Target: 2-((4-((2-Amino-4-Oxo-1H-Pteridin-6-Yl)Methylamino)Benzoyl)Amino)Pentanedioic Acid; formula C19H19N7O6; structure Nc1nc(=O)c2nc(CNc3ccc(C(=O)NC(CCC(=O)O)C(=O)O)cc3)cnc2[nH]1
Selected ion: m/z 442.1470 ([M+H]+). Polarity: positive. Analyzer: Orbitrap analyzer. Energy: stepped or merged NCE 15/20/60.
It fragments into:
313.1049 6%, 295.0944 81% [C14H11N6O2+]
176.0571 100% [C7H6N5O+], 148.0620 2% [C6H6N5+]
124.0505 3%, 120.0443 73% [C7H6NO+]
108.0555 19%, 106.0399 3%
92.0494 2% [C6H6N+], 81.0445 3%
